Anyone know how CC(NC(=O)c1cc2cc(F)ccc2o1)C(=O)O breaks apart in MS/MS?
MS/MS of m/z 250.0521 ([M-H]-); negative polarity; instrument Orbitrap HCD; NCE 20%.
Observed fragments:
>30% | 206.061, 135.025
5-30% | 250.051, 163.056, 41.998
<5% | 191.038, 186.035, 179.014
